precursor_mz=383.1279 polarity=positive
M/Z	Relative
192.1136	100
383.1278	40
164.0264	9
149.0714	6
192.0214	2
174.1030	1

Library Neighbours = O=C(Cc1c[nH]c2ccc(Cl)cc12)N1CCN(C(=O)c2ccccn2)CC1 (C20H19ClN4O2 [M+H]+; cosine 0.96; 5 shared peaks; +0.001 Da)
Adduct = [M+H]+
Formula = C20H19ClN4O2
Precursor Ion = C20H20ClN4O2+
Smiles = O=C(Cc1c[nH]c2cccc(Cl)c12)N1CCN(C(=O)c2ccccn2)CC1
Instrument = Bruker timsTOF Pro 2
Collision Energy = 20 eV
Ccs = 180.8
